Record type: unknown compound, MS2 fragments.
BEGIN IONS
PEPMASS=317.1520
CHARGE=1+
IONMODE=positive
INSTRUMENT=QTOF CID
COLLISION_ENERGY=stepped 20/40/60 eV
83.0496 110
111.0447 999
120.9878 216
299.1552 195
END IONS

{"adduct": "[M+H]+", "formula": "C14H24N2O4S", "smiles": "CCC1CN(S(C)(=O)=O)CCC1NCc1ccc(CO)o1", "name": "(5-{[(3-ethyl-1-methanesulfonylpiperidin-4-yl)amino]methyl}furan-2-yl)methanol"}
